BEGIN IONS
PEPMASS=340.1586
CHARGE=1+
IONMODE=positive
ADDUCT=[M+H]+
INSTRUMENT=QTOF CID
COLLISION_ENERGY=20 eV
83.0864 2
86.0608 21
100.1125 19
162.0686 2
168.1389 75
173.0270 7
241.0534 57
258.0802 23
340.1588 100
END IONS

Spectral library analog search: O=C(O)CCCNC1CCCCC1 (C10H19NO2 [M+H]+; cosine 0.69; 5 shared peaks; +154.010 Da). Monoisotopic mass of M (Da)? 339.1504. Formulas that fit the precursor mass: C10H22F5N5S (-0.8 ppm), C17H25NO4S (+2.6 ppm), C14H27Cl2N3O2 (+9.7 ppm), C15H24F3NO2S (+9.8 ppm); 42 CHNOPSFCl formulas within 10 ppm. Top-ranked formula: C17H25NO4S. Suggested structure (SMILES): CS(=O)(=O)c1ccc(OCCCC(=O)NC2CCCCC2)cc1. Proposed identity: N-cyclohexyl-4-(4-methanesulfonylphenoxy)butanamide.
